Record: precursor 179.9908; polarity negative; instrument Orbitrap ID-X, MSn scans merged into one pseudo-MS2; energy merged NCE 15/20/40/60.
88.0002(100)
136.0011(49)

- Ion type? [M-H]-
- Identify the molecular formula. C5H2F3NO3
- rdbe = 4
- Annotated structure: FC(F)(F)c1ocnc1C(=O)O
- Compound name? 5-(trifluoromethyl)-1,3-oxazole-4-carboxylic acid
